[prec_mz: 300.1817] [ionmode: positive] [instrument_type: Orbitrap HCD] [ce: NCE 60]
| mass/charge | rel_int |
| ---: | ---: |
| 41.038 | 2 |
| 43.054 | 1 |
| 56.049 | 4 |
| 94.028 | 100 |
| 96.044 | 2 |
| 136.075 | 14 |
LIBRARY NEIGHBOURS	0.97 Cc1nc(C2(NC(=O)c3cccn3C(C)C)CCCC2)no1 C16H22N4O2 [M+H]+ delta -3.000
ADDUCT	[M+H]+
FORMULA	C16H21N5O
FRAGMENTS	136.075 C8H10NO+; 94.028 C5H4NO+; 56.049 C3H6N+
GROUPS	amide, piperazine, pyrimidine
SMILES	C(C)(C)n1cccc1C(=O)N1CCN(c2ncccn2)CC1
NAME	2-{4-[1-(propan-2-yl)-1H-pyrrole-2-carbonyl]piperazin-1-yl}pyrimidine
